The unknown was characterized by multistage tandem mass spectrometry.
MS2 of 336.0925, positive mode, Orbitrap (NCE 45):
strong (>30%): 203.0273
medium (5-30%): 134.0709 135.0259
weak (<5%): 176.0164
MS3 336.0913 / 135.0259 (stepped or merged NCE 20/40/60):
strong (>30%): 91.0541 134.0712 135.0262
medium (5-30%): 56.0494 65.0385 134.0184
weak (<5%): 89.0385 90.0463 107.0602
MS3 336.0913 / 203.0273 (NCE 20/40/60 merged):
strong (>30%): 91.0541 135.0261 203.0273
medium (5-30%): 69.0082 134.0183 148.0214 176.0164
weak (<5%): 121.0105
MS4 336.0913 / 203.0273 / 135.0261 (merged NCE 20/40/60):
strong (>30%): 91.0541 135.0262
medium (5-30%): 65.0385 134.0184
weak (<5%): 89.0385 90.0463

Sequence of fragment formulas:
C17H14N5OS+, minus C7H7N3 gives C10H7N2OS+
{"adduct": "[M+H]+", "formula": "C17H13N5OS", "smiles": "c1c(C)nc2ccc(C(=O)Nc3nc(-c4ccccc4)cs3)nn12"}
